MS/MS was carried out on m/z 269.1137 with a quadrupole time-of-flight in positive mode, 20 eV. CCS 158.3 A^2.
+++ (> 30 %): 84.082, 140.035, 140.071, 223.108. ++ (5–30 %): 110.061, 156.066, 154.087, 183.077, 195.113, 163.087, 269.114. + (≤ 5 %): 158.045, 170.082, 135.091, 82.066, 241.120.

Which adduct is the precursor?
[M+H]+
Top-ranked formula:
C12H16N2O5
Compound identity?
2-{N-cyclopropyl-1-[5-(methoxymethyl)-1,2-oxazol-3-yl]formamido}propanoic acid
Enter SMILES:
COCc1cc(C(=O)N(C2CC2)C(C)C(=O)O)no1
